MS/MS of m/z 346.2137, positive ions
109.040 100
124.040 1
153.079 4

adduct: [M+H]+
formula: C19H27N3O3
fragments: 153.079 C8H11NO2+; 109.040 C5H5N2O+
groups: amide; benzene ring; pyrazole
smiles: CCOc1ccc(OCC)c(NC(=O)c2cnn(C(C)(C)C)c2C)c1
instrument: Bruker timsTOF Pro 2
collision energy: 40 eV
ccs: 191.1
